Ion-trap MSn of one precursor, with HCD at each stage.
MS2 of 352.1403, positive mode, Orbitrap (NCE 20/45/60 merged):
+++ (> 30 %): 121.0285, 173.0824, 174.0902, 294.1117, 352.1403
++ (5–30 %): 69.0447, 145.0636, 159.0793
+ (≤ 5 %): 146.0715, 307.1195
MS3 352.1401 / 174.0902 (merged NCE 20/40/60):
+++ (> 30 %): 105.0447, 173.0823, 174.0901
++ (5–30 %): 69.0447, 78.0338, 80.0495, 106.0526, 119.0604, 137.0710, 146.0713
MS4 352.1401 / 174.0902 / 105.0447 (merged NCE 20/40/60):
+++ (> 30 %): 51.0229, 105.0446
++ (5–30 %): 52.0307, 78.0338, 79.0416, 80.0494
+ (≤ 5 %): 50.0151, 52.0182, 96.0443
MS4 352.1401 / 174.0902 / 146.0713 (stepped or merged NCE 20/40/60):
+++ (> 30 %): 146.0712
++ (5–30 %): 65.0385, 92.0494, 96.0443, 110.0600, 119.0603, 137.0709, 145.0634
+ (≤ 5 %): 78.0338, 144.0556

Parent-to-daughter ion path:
C18H18N5O3+, minus C9H8NO3 gives C9H10N4+, minus C3H5N2 gives C6H5N2+
C18H18N5O3+, minus C9H8NO3 gives C9H10N4+, minus CH2N gives C8H8N3+
- By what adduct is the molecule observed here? [M+H]+
- Which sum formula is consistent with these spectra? C18H17N5O3
- Elucidated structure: NC(=O)COc1ccc(C(=O)NCc2ccnc(-n3ccnc3)c2)cc1
